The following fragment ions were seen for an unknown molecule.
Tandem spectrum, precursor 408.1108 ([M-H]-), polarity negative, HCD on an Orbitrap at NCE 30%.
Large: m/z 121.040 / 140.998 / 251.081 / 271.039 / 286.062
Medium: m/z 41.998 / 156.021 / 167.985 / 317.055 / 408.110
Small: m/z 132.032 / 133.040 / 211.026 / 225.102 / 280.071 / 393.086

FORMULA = C22H20ClN3O3
SMILES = COc1ccc(NC(=O)C(Cc2ccccc2)NC(=O)c2cccnc2)cc1Cl
